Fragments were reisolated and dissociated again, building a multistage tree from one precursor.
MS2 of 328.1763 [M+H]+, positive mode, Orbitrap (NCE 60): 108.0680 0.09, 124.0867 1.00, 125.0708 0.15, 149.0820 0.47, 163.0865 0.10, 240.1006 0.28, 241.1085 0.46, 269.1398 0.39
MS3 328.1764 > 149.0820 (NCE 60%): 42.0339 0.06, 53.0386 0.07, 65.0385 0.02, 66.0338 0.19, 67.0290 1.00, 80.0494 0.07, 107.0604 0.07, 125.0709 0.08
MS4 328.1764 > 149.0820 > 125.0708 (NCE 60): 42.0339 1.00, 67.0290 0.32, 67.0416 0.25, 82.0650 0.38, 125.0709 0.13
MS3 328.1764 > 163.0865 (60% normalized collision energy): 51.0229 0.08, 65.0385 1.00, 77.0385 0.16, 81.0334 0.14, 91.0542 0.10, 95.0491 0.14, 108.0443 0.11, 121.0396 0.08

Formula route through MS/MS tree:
C17H22N5O2+ -(C10H13NO2)-> C7H9N4+
C17H22N5O2+ -(C8H11N3O)-> C9H11N2O+
Q: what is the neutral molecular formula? C17H21N5O2. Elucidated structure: Cc1cc(C)nc(NC(=NC(C)=O)Nc2ccc(OCC)cc2)n1.
